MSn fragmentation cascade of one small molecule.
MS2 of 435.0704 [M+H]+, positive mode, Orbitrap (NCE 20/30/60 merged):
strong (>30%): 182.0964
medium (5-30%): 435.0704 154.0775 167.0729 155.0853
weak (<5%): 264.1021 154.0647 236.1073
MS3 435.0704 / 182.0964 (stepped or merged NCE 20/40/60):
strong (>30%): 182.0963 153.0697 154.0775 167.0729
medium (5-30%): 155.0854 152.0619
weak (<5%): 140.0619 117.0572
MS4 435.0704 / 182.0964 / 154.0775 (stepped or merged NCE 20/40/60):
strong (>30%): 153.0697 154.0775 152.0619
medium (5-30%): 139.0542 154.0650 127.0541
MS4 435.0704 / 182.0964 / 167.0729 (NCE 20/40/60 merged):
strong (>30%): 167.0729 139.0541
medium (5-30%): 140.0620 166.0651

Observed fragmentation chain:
C23H20BrN2O2+, minus C10H8BrNO2 gives C13H12N+, minus CH2N gives C12H10+
C23H20BrN2O2+, minus C10H8BrNO2 gives C13H12N+, minus CH3 gives C12H9N+
Which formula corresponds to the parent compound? C23H19BrN2O2
Any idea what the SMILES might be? O=C(Nc1ccccc1Br)C1CC(=O)N(c2ccc3c4c(cccc24)CC3)C1
